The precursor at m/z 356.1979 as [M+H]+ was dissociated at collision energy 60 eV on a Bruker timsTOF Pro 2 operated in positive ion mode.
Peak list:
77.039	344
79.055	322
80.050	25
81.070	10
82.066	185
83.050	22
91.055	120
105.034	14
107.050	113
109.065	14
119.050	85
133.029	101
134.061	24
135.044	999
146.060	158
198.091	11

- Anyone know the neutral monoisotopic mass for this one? 355.1896
- PRECURSOR_FORMULA: C20H26N3O3+
- Assign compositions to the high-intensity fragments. 146.060 C9H8NO+; 135.044 C8H7O2+; 82.066 C5H8N+; 79.055 C6H7+; 77.039 C6H5+
- What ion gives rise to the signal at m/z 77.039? C6H5+
- Neutral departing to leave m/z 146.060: C11H18N2O2
- Which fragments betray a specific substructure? 91.055 = benzyl/tropylium, 77.039 = phenyl
- Which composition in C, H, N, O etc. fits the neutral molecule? C20H25N3O3
- Sum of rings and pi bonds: 10
- Predicted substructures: carboxylic acid, tertiary amine, benzene ring, piperidine
- Title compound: 2-({4-[(3-cyclobutyl-1,2,4-oxadiazol-5-yl)methyl]piperidin-1-yl}methyl)benzoic acid
- 2D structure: O=C(O)c1ccccc1CN1CCC(Cc2nc(C3CCC3)no2)CC1
